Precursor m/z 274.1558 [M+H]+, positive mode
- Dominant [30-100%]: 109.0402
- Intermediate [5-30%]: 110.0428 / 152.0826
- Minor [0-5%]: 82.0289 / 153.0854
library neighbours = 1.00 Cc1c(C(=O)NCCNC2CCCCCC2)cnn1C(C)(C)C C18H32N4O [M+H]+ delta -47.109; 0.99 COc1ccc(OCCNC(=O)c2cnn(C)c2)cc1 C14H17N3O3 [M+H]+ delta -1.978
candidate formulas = C7H21ClFN7O (+1.9 ppm), C15H19N3O2 (+2.9 ppm), C13H24NO3P (-3.1 ppm), C12H23ClF3N (+5.2 ppm), C10H20ClN7 (+6.0 ppm); 13 CHNOPSFCl formulas within 10 ppm
formula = C15H19N3O2
smiles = Cc1ccc(OCCNC(=O)c2cnn(C)c2)c(C)c1
instrument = Bruker timsTOF Pro 2
collision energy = stepped 20/40/60 eV
ccs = 168.5
